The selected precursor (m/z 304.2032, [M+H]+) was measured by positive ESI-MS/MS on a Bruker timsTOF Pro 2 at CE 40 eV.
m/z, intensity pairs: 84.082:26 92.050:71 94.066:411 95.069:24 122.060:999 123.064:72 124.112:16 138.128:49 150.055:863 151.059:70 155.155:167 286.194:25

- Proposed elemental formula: C17H25N3O2
- Putative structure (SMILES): Cc1ccn(CC(=O)N2CCCCC2C2CCNC2)c(=O)c1
- Name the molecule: 4-methyl-1-{2-oxo-2-[2-(pyrrolidin-3-yl)piperidin-1-yl]ethyl}-1,2-dihydropyridin-2-one
